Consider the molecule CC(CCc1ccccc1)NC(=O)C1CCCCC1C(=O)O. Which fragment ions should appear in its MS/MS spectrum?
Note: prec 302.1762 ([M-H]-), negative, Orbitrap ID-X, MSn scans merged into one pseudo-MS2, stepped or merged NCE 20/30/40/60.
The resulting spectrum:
302.1757 84 C18H24NO3-
284.1655 353 C18H22NO2-
258.1864 205 C17H24NO-
256.1707 999 C17H22NO-
255.1266 55 C16H17NO2-
152.0717 265 C8H10NO2-
126.0925 79 C7H12NO-
124.0768 209 C7H10NO-
122.0249 29 C6H4NO2-
41.9984 139 CNO-
